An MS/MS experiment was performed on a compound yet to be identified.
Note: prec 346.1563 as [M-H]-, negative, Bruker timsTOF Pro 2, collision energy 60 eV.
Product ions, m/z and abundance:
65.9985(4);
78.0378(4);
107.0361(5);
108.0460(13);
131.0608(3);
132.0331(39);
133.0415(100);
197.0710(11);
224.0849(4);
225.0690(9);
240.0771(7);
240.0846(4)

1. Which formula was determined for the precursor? C21H20N3O2-
2. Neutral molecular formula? C21H21N3O2
3. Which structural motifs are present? amide, aniline nitrogen, benzene ring, pyridine
4. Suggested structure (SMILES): Cc1ccccc1CNc1ccccc1NC(=O)c1c[nH]c(=O)cc1C
